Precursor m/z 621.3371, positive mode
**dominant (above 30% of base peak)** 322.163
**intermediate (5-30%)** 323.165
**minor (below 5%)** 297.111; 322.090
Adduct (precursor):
[2M+Na]+
What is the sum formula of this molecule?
C16H21N5O
Which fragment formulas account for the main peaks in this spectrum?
322.163 C16H21N5NaO+
Which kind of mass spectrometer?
Bruker timsTOF Pro 2
CE:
20 eV
Collision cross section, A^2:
242.3
